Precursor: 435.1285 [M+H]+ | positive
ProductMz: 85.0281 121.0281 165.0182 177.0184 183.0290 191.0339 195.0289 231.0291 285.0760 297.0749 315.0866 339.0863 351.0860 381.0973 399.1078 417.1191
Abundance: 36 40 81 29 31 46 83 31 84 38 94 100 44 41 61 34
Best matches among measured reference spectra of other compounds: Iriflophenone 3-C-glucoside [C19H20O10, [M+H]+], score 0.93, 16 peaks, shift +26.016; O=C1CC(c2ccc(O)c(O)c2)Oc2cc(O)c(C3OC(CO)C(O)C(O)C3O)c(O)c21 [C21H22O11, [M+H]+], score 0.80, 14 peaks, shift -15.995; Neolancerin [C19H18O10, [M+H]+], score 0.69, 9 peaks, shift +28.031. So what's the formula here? C21H22O10. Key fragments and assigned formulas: 339.0863 C19H15O6+, 315.0866 C17H15O6+, 285.0760 C16H13O5+, 195.0289 C9H7O5+, 165.0182 C8H5O4+. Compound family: Flavonoids / Flavonoid glycosides. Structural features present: ketone, phenol, alcohol, benzene ring. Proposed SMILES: O=C1CC(c2ccc(O)cc2)Oc2cc(O)c(C3OC(CO)C(O)C(O)C3O)c(O)c21. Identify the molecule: Naringenin-6-C-glucoside. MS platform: Orbitrap ID-X. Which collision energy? merged NCE 15/20/60.
